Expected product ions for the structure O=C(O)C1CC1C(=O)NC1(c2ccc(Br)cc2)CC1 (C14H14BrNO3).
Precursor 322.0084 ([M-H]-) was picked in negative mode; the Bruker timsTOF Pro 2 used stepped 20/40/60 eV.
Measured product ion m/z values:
78.9195 756 Br-; 154.9498 21 C6H4Br-; 198.0923 44 C13H12NO-; 260.0081 30 C13H11BrN-; 278.0187 599 C13H13BrNO-; 303.9970 24 C14H11BrNO2-; 322.0085 999 C14H13BrNO3-
CCS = 170.1
